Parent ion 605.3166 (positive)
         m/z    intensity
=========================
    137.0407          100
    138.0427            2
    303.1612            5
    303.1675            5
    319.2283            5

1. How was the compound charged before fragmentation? [2M+H]+
2. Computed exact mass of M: 302.1543
3. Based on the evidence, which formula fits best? C16H19FN4O
4. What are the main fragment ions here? 303.1612 C16H20FN4O+
5. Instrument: Bruker timsTOF Pro 2
6. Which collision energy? 60 eV
7. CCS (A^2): 240.8
